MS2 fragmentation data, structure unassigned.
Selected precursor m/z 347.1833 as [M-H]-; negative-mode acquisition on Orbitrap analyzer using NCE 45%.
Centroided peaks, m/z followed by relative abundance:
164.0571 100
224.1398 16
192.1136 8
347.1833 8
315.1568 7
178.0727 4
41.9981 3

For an [M-H]- ion, the uncharged species has mass 347.1833 + 1.0073 = 348.1906 Da.
Neutral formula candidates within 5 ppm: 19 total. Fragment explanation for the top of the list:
C16H32N2O2S2 +0.2 ppm, 82%
C16H24N6O3 -1.2 ppm, 100%
C10H25N10O2P +1.8 ppm, 100%
Equal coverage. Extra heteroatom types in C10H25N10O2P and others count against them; C16H24N6O3 stands (-1.2 ppm, RDBE 8).
Breaking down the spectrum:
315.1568 C15H19N6O2-, loss of methanol (CH4O)
178.0727 C7H8N5O-, loss of C9H15NO2
164.0571 C6H6N5O-, loss of C10H17NO2
Cleaved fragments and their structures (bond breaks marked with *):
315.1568 *C(=O)C1CCN(CCCNc2nc3c(cnn3C)c(=O)[nH]2)CC1
178.0727 *CNc1nc2c(cnn2C)c(=O)[nH]1
164.0571 *Nc1nc2c(cnn2C)c(=O)[nH]1
Best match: COC(=O)C1CCN(CCCNc2nc3c(cnn3C)c(=O)[nH]2)CC1 [C16H24N6O3]
